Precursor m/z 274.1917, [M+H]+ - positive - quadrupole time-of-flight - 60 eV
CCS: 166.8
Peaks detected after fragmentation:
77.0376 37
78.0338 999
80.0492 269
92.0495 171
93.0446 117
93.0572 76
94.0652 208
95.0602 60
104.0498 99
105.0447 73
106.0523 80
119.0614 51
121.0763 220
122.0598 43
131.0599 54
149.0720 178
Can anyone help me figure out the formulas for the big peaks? 149.0720 C8H9N2O+, 121.0763 C7H9N2+, 94.0652 C6H8N+, 80.0492 C5H6N+, 78.0338 C5H4N+. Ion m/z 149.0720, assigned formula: C8H9N2O+. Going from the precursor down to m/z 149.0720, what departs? C8H15N. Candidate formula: C16H23N3O. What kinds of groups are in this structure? amide; aniline nitrogen; pyridine; pyrrolidine. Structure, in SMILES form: CN(C)c1ncccc1C(=O)N1CC2CCCCC2C1.
